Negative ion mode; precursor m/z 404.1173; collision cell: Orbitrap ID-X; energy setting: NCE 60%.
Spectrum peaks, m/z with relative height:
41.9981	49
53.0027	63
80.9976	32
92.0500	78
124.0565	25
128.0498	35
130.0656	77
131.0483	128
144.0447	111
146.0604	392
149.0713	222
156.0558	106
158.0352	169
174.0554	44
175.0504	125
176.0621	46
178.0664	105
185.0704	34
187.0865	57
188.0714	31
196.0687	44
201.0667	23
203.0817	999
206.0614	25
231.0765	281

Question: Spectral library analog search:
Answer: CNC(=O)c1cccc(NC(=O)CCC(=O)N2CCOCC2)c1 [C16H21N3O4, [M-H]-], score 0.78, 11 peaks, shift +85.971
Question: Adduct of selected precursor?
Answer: [M+Cl]-
Question: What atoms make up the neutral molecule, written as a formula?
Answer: C20H20FN3O3
Question: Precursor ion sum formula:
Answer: C20H20ClFN3O3-
Question: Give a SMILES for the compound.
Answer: CNC(=O)c1cccc(NC(=O)C2CC(=O)N(c3ccc(F)c(C)c3)C2)c1
